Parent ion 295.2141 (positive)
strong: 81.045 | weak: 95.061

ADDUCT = [M+H]+
NEUTRAL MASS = 294.2056
FORMULA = C15H26N4O2
GROUPS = amide, tertiary amine, morpholine, pyrazole
SMILES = CCC(CC)n1ccc(CN2CCOC(C)C2C(N)=O)n1
INSTRUMENT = Bruker timsTOF Pro 2
COLLISION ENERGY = 60 eV
CCS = 169.3
